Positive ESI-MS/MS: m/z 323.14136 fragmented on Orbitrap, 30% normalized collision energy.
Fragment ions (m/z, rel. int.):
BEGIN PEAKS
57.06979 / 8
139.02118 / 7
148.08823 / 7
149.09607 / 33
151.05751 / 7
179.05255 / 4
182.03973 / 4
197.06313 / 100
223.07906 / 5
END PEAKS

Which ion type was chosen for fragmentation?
[M+H]+
Identify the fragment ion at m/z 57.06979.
C4H9+
Molecular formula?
C16H22N2O3S
What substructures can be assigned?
benzene ring, pyrazole
Output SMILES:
CCOc1ccc(C(C)(C)C)cc1S(=O)(=O)n1ccc(C)n1
